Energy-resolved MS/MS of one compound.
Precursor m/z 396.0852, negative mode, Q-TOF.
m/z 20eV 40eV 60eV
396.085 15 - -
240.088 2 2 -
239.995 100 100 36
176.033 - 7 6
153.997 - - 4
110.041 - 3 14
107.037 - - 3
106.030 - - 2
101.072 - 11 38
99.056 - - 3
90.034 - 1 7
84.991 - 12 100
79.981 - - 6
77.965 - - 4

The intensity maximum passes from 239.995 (C7H5F3NO3S-) at low energy to 84.991 (CF3O-) at high energy.
adduct: [M-H]-
formula: C14H18F3N3O5S
smiles: CNC(=O)CN(C)C(=O)CCNS(=O)(=O)c1ccc(OC(F)(F)F)cc1
